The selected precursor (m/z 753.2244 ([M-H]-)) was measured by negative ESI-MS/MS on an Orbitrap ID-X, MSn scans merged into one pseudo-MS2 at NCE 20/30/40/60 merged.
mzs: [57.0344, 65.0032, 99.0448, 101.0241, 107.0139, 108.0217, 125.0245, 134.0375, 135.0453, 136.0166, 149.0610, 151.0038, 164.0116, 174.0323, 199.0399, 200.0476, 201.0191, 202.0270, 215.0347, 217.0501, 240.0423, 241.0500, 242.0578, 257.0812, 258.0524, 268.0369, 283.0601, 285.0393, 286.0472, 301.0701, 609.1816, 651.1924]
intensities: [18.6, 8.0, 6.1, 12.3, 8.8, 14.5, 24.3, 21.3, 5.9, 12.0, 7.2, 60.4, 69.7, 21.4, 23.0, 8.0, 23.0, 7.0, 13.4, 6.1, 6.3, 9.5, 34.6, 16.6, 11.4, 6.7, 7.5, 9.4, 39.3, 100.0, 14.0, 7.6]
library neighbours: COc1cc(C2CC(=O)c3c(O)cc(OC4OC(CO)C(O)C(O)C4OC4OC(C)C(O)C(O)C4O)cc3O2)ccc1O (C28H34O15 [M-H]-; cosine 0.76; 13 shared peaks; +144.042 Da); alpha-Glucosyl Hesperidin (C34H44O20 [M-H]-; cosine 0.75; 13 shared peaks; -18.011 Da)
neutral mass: 754.2320
formula: C34H42O19
fragments: 301.0701 C16H13O6-; 286.0472 C15H10O6-; 242.0578 C14H10O4-; 174.0323 C10H6O3-; 164.0116 C8H4O4-; 151.0038 C7H3O4-; 134.0375 C8H6O2-; 125.0245 C6H5O3-
groups: carboxylic acid; ester; ketone; phenol; alcohol; methoxy; glycoside
smiles: COc1cc(C2CC(=O)c3c(O)cc(OC4OC(COC(=O)CC(C)(O)CC(=O)O)C(O)C(O)C4OC4OC(C)C(O)C(O)C4O)cc3O2)ccc1O
